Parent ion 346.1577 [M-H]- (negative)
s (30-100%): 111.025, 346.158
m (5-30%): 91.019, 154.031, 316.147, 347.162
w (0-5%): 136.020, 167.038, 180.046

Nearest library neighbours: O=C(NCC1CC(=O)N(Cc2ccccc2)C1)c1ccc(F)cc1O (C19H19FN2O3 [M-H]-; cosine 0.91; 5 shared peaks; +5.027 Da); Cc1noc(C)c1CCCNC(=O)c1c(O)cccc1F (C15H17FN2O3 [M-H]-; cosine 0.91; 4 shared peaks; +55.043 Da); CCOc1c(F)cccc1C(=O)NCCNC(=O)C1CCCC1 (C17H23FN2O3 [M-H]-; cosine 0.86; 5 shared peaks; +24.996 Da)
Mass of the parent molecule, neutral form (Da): 347.1645
Possible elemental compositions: C18H22FN3O3 (+1.3 ppm), C11H19F2N9O2 (+5.8 ppm), C16H19F2N7 (-5.8 ppm), C9H26ClN7O5 (-9.8 ppm); 51 CHNOPSFCl formulas within 10 ppm
MolecularFormula: C18H22FN3O3
Annotation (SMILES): Cc1nn(C)c(C)c1C1OCCC1CNC(=O)c1ccc(F)cc1O
Instrument: Bruker timsTOF Pro 2
Collision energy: 40 eV
CCS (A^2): 182.0
